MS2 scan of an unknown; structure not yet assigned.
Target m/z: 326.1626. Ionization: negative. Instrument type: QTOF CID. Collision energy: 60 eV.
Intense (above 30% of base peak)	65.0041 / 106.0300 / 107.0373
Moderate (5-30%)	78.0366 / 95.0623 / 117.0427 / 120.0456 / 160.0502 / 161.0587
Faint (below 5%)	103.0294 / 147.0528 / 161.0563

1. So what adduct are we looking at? [M-H]-
2. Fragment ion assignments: 160.0502 C8H6N3O-, 103.0294 C6H3N2-, 95.0623 C5H7N2-, 78.0366 C5H4N-, 65.0041 C4HO-
3. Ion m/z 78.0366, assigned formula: C5H4N-
4. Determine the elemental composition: C17H21N5O2
5. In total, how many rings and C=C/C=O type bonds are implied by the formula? 10
6. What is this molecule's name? N-[3-(3,5-dimethyl-1H-pyrazol-1-yl)propyl]-3,6-dimethyl-[1,2]oxazolo[5,4-b]pyridine-4-carboxamide
7. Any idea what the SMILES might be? Cc1cc(C(=O)NCCCn2nc(C)cc2C)c2c(C)noc2n1
